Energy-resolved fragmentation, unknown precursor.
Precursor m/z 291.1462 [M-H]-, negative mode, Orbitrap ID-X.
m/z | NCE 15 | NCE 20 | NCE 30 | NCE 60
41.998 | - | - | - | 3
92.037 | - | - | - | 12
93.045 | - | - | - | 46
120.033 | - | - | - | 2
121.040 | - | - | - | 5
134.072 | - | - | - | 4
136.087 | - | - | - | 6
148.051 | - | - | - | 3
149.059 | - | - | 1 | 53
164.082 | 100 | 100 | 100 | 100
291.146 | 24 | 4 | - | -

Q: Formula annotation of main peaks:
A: 149.059 C7H7N3O-, 93.045 C5H5N2-, 92.037 C5H4N2-
Q: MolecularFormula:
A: C14H20N4O3
Q: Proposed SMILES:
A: CN(C)C(=O)c1cc(NC(=O)NC2(C)CCOC2)ccn1
